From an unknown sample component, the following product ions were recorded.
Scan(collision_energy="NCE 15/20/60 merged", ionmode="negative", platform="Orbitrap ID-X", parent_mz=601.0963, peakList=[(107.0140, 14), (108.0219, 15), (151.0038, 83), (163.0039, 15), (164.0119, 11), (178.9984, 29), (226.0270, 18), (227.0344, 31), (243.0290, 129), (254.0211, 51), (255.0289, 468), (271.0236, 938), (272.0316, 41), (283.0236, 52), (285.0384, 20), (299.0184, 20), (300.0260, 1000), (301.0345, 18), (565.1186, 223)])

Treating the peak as [M+Cl]- leaves a neutral of 601.0963 - 34.9694 = 566.1269 Da.
Searched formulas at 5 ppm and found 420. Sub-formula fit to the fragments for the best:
C19H19FN10O10 -0.1 ppm, 100%
C23H22N10O4S2 +0.4 ppm, 100%
C25H26O15 -0.5 ppm, 100%
Tie-break: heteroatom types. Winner C25H26O15 (-0.5 ppm, RDBE 13); runner-up C19H19FN10O10 needs more element kinds.
My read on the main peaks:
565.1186 C25H25O15-, loss of hydrogen chloride (ClH)
272.0316 C14H8O6-, loss of C11H18ClO9
255.0289 C14H7O5-, loss of C11H19ClO10
254.0211 C14H6O5-, loss of C11H20ClO10
151.0038 C7H3O4-, loss of C18H23ClO11; flavonoid A-ring RDA ion (1,3A-)
Biosynthetic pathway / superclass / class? Shikimates and Phenylpropanoids; Flavonoids
Verdict: Quercetin 3-xylosyl-(1->2)-alpha-L-arabinofuranoside, formula C25H26O15, SMILES O=c1c(OC2OC(CO)C(O)C2OC2OCC(O)C(O)C2O)c(-c2ccc(O)c(O)c2)oc2cc(O)cc(O)c12.
